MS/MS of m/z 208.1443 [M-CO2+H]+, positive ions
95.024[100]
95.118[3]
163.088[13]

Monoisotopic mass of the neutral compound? 251.1270
Candidate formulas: C10H19F2N3S (+0.3 ppm), C12H17N3O3 (-0.6 ppm), C10H22NO4P (-7.1 ppm), C11H22ClNO3 (-7.8 ppm); 8 CHNOPSFCl formulas within 10 ppm
Formula: C12H17N3O3
Determine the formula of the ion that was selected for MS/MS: C11H18N3O+
Top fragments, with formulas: 163.088 C9H11N2O+, 95.024 C4H3N2O+
Deduced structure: CC(NC(=O)c1ccn(C2CCCC2)n1)C(=O)O
Instrument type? Bruker timsTOF Pro 2
CE: 40 eV
Collision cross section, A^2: 145.4
